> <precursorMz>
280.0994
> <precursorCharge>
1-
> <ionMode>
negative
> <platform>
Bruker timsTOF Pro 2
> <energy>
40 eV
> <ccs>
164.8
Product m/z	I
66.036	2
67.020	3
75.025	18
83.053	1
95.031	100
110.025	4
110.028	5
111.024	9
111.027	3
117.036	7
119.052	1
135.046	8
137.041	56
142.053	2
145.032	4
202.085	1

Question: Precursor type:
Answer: [M-H]-
Question: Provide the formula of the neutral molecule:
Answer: C14H16FNO4
Question: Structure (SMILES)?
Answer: COc1cccc(F)c1C(C)NC(=O)C1CC1C(=O)O
Question: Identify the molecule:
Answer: 2-{[1-(2-fluoro-6-methoxyphenyl)ethyl]carbamoyl}cyclopropane-1-carboxylic acid
